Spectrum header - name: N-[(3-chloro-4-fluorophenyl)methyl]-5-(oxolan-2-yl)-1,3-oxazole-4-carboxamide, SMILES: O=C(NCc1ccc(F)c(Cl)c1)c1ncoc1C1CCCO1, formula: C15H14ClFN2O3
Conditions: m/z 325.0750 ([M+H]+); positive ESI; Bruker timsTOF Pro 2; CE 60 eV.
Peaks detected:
83.029 28, 96.008 39, 107.030 197, 108.037 114, 116.991 74, 143.006 999
